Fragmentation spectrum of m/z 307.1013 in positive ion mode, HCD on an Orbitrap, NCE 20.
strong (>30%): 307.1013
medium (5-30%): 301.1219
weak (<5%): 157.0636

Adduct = [M+H]+
Formula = C17H14N4S
